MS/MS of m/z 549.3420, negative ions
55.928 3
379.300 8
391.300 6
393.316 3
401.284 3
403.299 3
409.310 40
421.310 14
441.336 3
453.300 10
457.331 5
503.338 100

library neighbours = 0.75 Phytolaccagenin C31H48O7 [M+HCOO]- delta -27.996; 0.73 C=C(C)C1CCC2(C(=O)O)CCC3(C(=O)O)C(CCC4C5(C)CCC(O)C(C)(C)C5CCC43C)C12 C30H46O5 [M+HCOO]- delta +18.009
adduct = [M+HCOO]-
candidate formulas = C24H41FN10O (-2.2 ppm), C30H48O6 (-2.6 ppm), C26H44F4N4O (-2.6 ppm), C23H48ClF3N4O2 (+4.0 ppm), C28H48ClF3N2 (-4.0 ppm); 38 CHNOPSFCl formulas within 5 ppm
formula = C30H48O6
fragments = 503.338 C30H47O6-, 457.331 C29H45O4-, 453.300 C29H41O4-, 421.310 C29H41O2-, 409.310 C28H41O2-, 403.299 C29H39O-, 391.300 C28H39O-, 379.300 C27H39O-
np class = Terpenoids > Triterpenoids > Oleanane triterpenoids
smiles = CC1(C)CCC2(C(=O)O)CCC3(C)C(=CCC4C5(C)CC(O)C(O)C(C)(CO)C5CCC43C)C2C1O
name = arjungenin
reported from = Vochysia divergens, Terminalia engleri and 11 more
instrument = Orbitrap ID-X
collision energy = merged NCE 15/20/60
